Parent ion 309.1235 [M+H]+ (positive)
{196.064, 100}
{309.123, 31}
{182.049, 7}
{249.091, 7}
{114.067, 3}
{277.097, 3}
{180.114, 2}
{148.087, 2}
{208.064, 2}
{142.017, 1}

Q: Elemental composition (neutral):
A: C13H17ClN6O
Q: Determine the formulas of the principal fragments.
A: 196.064 C9H11ClN3+; 182.049 C8H9ClN3+; 114.067 C4H8N3O+
Q: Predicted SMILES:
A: c1(COC)n[nH]c(C2CCCCN2c2ncc(Cl)cn2)n1
Q: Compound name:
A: 5-chloro-2-{2-[3-(methoxymethyl)-1H-1,2,4-triazol-5-yl]piperidin-1-yl}pyrimidine
Q: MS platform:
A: Bruker timsTOF Pro 2
Q: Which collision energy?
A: 20 eV
Q: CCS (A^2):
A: 170.1
